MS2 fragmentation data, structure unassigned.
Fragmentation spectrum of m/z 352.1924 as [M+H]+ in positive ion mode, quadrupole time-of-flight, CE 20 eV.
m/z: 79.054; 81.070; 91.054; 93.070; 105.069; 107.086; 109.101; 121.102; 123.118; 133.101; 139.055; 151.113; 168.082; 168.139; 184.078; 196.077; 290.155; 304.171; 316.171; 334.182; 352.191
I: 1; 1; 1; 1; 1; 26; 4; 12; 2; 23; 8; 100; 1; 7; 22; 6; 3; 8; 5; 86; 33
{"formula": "C19H26FNO4", "smiles": "CC(Oc1cccc(F)c1)C(=O)NCC1CCC2(CCOCC2)C1O"}
